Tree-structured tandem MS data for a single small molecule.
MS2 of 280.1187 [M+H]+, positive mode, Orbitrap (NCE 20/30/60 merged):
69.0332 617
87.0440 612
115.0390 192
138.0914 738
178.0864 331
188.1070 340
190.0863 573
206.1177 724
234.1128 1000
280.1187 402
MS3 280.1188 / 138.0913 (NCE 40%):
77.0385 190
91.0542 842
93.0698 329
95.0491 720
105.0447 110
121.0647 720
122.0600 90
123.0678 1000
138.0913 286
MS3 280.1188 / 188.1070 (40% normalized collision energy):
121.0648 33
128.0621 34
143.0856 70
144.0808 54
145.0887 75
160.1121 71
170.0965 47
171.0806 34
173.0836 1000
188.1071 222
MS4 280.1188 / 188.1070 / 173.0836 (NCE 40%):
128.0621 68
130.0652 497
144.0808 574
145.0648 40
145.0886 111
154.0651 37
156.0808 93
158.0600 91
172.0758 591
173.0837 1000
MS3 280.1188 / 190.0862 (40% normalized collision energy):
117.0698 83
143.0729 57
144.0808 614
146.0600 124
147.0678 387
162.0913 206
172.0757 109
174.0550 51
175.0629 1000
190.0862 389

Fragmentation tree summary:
C14H18NO5+, minus C6H6O4 gives C8H12NO+
C14H18NO5+, minus C2H4O4 gives C12H14NO+, minus CH3 gives C11H11NO+
C14H18NO5+, minus C3H6O3 gives C11H12NO2+
FORMULA: C14H17NO5
SMILES: Cc1ccc(NC(=O)C2CCC(C(=O)O)O2)c(C)c1O
